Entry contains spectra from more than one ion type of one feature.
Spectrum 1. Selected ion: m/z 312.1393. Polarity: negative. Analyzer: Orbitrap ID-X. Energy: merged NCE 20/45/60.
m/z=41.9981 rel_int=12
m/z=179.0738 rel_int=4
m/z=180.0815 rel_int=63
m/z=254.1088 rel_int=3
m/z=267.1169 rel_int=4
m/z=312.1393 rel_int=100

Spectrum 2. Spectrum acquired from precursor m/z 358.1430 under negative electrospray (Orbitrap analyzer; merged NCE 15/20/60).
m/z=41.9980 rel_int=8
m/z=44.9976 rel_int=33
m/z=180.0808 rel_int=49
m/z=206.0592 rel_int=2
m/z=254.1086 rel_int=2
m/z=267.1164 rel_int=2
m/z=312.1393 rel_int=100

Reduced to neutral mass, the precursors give 313.1466 from 312.1393 as [M-H]-; 313.1448 from 358.1430 as [M+HCOO]-.
{"formula": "C22H19NO", "fragments": "from the [M+HCOO]- precursor, 180.0808 C13H10N-, 41.9980 CNO-", "smiles": "O=C(CCc1ccccc1)Nc1ccc2c(c1)Cc1ccccc1-2"}
